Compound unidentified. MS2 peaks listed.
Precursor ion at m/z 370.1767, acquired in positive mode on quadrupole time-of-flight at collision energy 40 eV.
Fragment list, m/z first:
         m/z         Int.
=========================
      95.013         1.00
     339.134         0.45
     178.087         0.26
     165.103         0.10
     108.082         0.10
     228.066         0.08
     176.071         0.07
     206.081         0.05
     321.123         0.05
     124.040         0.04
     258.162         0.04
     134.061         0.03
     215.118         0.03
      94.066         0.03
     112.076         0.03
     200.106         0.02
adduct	[M+H]+
precursor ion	C20H24N3O4+
fragments	339.134 C19H19N2O4+, 321.123 C19H17N2O3+, 206.081 C11H12NO3+, 178.087 C10H12NO2+, 176.071 C10H10NO2+, 165.103 C9H13N2O+, 108.082 C7H10N+, 95.013 C5H3O2+
neutral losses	CH5N (methylamine) to 339.134
formula	C20H23N3O4
rdbe	11
smiles	C1(C(=O)Nc2cc(C(=O)NC)ccc2C)CCN(C(=O)c2ccoc2)CC1
